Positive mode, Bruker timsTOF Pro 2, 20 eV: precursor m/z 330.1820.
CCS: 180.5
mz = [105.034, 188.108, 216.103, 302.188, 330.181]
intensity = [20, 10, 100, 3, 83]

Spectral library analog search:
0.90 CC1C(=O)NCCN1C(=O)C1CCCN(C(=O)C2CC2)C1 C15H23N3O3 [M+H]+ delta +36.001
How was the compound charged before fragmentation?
[M+H]+
Exact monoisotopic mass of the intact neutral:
329.1739
Best-fit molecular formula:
C18H23N3O3
SMILES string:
CC1C(=O)NCCN1C(=O)C1CCCN(C(=O)c2ccccc2)C1
